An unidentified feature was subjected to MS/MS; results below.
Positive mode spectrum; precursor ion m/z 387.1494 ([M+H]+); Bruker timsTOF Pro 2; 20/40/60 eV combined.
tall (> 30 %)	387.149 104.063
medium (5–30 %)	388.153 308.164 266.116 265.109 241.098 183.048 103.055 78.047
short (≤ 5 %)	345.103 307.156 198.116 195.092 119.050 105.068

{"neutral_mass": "386.1413", "precursor_ion": "C19H23N4O3S+", "fragments": "345.103 C16H17N4O3S+, 308.164 C18H20N4O+, 307.156 C18H19N4O+, 265.109 C15H13N4O+, 183.048 C9H11O2S+, 104.063 C8H8+, 103.055 C8H7+, 78.047 C6H6+", "neutral_losses": "C3H6 (propene) to 345.103", "formula": "C19H22N4O3S", "rdbe": "11", "groups": "aniline nitrogen, benzene ring, pyridine", "smiles": "CC(C)c1noc(-c2ccnc(NCc3cccc(CS(C)(=O)=O)c3)c2)n1", "name": "N-{[3-(methanesulfonylmethyl)phenyl]methyl}-4-[3-(propan-2-yl)-1,2,4-oxadiazol-5-yl]pyridin-2-amine"}
